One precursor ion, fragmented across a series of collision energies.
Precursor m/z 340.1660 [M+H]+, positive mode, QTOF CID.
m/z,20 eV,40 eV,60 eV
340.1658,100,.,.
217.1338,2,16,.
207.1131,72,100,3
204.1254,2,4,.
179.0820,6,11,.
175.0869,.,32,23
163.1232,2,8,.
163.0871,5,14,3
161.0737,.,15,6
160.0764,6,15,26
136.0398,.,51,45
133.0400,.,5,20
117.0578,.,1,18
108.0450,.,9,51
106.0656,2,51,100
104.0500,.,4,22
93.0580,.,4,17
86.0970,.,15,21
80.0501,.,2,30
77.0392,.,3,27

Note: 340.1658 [C19H22N3O3+] is the top peak at low CE, replaced by 106.0656 [C7H8N+] once the energy is high.
1. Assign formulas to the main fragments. 217.1338 C13H17N2O+; 207.1131 C11H15N2O2+; 179.0820 C9H11N2O2+; 175.0869 C10H11N2O+; 163.0871 C9H11N2O+; 160.0764 C10H10NO+; 136.0398 C7H6NO2+; 133.0400 C7H5N2O+
2. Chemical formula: C19H21N3O3
3. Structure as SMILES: CCN(Cc1ncccc1C(=O)O)C1CCN(c2ccccc2)C1=O
